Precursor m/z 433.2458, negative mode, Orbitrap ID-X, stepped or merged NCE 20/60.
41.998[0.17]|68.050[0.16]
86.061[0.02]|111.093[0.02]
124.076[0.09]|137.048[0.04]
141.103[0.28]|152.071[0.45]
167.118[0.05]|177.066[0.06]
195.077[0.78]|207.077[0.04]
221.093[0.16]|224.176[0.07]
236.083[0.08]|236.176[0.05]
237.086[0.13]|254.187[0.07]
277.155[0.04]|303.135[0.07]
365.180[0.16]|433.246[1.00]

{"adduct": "[M-H]-", "candidate_formulas": "C22H34N4O5 (+0.4 ppm), C19H38ClF3N2O3 (+1.8 ppm), C24H41Cl2FO (+2.8 ppm); 41 CHNOPSFCl formulas within 5 ppm", "formula": "C22H34N4O5", "smiles": "COC(=O)c1c(C)[nH]c(C(=O)N2CCC(CC(=O)NCCN3CCOCC3)CC2)c1C"}
